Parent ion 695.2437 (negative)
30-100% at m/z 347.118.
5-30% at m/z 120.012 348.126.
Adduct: [2M-H]-
Formula: C16H20N4O3S
Smiles: Cc1ccc2ncc(C(=O)N3CCC(S(=O)(=O)NC4CC4)C3)n2c1
Instrument: Bruker timsTOF Pro 2
Collision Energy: 40 eV
Ccs: 284.9
